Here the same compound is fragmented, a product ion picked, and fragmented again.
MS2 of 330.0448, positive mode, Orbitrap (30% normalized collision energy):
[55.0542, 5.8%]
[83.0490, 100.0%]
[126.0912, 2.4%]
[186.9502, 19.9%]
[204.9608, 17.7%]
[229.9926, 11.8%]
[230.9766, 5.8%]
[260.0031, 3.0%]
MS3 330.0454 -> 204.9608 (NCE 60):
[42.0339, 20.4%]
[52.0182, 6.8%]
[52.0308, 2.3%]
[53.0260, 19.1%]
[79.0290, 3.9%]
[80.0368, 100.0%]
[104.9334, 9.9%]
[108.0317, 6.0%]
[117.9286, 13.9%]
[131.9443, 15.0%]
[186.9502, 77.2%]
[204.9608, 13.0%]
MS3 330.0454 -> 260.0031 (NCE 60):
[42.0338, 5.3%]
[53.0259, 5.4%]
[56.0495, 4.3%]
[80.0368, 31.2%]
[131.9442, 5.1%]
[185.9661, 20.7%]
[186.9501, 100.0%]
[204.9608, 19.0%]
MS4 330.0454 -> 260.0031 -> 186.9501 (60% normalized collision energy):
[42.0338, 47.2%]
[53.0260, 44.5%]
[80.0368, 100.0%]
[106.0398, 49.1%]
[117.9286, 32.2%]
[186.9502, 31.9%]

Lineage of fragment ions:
C12H17BrN3O3+ -(C4H6O)-> C8H11BrN3O2+ -(C3H7NO)-> C5H4BrN2O+
{"adduct": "[M+H]+", "formula": "C12H16BrN3O3", "smiles": "c1c(Br)c(C(=O)N2CCOC3(CCOC3)C2)nn1C"}
